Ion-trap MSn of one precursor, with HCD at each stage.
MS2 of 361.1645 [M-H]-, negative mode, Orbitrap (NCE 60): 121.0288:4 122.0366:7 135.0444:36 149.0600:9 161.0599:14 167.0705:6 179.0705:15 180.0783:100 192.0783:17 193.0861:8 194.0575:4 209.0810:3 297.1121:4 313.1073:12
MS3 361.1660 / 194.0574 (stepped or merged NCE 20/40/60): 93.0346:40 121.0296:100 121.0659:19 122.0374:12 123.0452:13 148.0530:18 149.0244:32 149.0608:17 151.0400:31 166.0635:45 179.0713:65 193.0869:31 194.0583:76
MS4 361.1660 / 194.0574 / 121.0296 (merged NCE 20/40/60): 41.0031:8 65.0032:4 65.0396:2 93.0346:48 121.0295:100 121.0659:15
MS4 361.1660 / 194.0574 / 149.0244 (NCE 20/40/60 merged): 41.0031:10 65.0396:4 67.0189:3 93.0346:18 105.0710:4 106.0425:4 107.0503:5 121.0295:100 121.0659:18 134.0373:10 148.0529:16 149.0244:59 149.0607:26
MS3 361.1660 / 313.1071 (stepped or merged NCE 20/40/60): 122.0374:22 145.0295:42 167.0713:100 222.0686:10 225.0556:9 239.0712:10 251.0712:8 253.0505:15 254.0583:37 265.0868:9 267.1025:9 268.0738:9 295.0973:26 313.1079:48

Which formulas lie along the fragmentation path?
C20H25O6-, minus C2H8O gives C18H17O5-
Which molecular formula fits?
C20H26O6
SMILES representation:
COc1cc(CC(CO)c2cc(CCCO)cc(OC)c2O)ccc1O
Known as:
Tetrahydrodehydrodiconiferyl alcohol
